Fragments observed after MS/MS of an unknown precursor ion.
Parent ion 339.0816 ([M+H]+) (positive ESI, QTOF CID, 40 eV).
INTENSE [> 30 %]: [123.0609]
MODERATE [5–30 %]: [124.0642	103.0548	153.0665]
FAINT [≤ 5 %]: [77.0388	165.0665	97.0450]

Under [M+H]+, neutral M equals 339.0816 - 1.0073 = 338.0743 Da.
109 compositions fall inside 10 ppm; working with C15H15FN2O4S (+2.0 ppm; RDBE 9).
My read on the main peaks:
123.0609 C8H8F+, loss of C7H8N2O4S
103.0548 C8H7+, loss of C7H9FN2O4S
77.0388 C6H5+, loss of C9H11FN2O4S; phenyl
Matched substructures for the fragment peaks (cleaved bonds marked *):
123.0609 *Cc1ccc(C)c(F)c1
103.0548 *Cc1ccc(C)c(*)c1
The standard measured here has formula C15H15FN2O4S and structure n1ccc(C(=O)OC)cc1NS(=O)(=O)Cc1ccc(C)c(F)c1.
